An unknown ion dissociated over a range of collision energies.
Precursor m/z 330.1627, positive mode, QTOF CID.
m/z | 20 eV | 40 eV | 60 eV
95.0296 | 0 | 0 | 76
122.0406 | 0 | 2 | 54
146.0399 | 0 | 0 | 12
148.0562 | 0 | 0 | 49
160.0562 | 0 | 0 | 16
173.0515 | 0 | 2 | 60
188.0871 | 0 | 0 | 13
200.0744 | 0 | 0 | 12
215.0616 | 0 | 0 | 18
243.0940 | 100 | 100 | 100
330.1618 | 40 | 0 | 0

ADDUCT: [M+H]+
FRAGMENTS: 243.0940 C14H12FN2O+, 215.0616 C12H8FN2O+, 200.0744 C12H9FN2+, 173.0515 C10H6FN2+, 95.0296 C6H4F+
FORMULA: C18H20FN3O2
SMILES: c1cc(-n2nc(C(=O)N3CCOCC3)c3c2CCCC3)ccc1F
